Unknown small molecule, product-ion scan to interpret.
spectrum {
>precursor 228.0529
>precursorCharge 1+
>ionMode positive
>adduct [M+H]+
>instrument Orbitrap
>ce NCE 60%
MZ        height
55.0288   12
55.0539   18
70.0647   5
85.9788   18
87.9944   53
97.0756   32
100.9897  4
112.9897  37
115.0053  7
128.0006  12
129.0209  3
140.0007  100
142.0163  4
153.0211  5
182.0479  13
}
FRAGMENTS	182.0479 C8H9ClN3+; 153.0211 C7H6ClN2+; 140.0007 C5H3ClN3+; 128.0006 C4H3ClN3+; 115.0053 C4H4ClN2+; 112.9897 C4H2ClN2+; 70.0647 C4H8N+; 55.0539 C4H7+
NEUTRAL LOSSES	CH2O2 (formic acid (or H2O + CO)) to 182.0479, C4H8O2 (C4H8O2) to 140.0007
FORMULA	C9H10ClN3O2
RDBE	6
GROUPS	carboxylic acid, aniline nitrogen, pyrrolidine, pyrimidine, aryl chloride
SMILES	O=C(O)c1nc(N2CCCC2)ncc1Cl
